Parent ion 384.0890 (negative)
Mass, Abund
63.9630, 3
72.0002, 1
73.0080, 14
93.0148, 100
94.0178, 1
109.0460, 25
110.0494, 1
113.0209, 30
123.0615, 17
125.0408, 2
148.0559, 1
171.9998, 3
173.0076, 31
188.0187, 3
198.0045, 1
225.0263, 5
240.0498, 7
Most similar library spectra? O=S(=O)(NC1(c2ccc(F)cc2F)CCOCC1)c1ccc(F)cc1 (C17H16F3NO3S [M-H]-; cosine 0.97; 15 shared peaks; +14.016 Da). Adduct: [M-H]-. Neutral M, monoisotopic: 385.0959. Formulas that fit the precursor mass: C18H18F3NO3S (+0.9 ppm), C18H21F2NO2S2 (-4.9 ppm), C15H20Cl2F3N3O (+7.1 ppm), C20H17ClFN3O2 (-7.9 ppm); 147 CHNOPSFCl formulas within 10 ppm. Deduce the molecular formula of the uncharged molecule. C18H18F3NO3S. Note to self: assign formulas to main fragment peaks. 173.0076 C7H6FO2S-, 113.0209 C6H3F2-, 109.0460 C7H6F-, 93.0148 C6H2F-, 73.0080 C6H-. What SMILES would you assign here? Cc1cc(S(=O)(=O)NC2(c3ccc(F)cc3F)CCOCC2)ccc1F. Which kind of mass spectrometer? Bruker timsTOF Pro 2. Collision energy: 60 eV. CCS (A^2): 177.8.
